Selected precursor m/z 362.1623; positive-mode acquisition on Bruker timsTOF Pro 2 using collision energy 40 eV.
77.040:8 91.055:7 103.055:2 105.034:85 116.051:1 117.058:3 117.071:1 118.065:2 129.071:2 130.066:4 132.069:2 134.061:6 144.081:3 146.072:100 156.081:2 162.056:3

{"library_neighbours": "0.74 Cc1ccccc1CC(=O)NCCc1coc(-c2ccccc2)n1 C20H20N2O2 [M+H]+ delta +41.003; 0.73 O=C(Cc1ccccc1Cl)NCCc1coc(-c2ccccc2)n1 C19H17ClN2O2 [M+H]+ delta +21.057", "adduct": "[M+H]+", "neutral_mass": "361.1539", "formula": "C20H19N5O2", "fragments": "146.072 C8H8N3+, 105.034 C7H5O+, 77.040 C6H5+", "smiles": "O=C(NCC(=O)N1CC(n2cc(-c3ccccc3)nn2)C1)c1ccccc1"}
